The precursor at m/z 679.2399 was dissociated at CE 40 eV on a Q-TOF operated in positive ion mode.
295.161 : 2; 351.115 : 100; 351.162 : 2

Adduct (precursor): [2M+Na]+. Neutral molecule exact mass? 328.1257. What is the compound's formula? C15H21FN2O3S.
